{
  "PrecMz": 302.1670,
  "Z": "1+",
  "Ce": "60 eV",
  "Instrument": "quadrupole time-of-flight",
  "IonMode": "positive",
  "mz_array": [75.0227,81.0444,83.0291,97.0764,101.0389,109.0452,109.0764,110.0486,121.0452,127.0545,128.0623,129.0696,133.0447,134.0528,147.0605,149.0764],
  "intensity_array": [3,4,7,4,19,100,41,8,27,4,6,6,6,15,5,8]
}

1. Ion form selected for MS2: [M+H]+
2. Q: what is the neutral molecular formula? C17H20FN3O
3. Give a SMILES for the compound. Cn1ccnc1CCNC(=O)C1(c2cccc(F)c2)CCC1
4. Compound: 1-(3-fluorophenyl)-N-[2-(1-methyl-1H-imidazol-2-yl)ethyl]cyclobutane-1-carboxamide
